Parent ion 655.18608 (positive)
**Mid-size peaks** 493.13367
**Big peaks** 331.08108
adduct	[M+H]+
formula	C29H34O17
fragments	493.13367 C23H25O12+; 331.08108 C17H15O7+
neutral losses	C6H10O5 (an anhydrohexose) to 493.13367
class	Isoflavonoid O-glycosides
smiles	COc1cc2occ(-c3ccc(OC4OC(COC5OC(CO)C(O)C(O)C5O)C(O)C(O)C4O)c(O)c3)c(=O)c2c(OC)c1O
instrument	Orbitrap ID-X
collision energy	NCE 15
